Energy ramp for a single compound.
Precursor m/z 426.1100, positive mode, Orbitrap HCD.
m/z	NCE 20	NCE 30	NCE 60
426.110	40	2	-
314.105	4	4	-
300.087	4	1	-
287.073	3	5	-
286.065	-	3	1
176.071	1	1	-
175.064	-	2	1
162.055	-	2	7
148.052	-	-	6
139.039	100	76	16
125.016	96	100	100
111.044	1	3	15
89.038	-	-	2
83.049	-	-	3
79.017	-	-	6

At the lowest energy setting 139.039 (C7H7O3+) is the base peak; at the highest, 125.016 (C7H6Cl+) is.
adduct	[M+H]+
fragments	139.039 C7H7O3+; 125.016 C7H6Cl+; 111.044 C6H7O2+
formula	C23H20ClNO5
smiles	COC(=O)c1ccc(COc2cccc3c2CCN(Cc2ccc(Cl)cc2)C3=O)o1
